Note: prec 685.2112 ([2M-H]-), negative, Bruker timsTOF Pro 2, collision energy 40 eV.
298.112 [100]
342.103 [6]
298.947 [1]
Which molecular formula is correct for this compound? C15H21NO6S
Calculated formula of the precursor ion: C30H41N2O12S2-
Identify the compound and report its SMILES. COCC1(C2CCC2)CN(S(=O)(=O)c2cc(C(=O)O)oc2C)C1
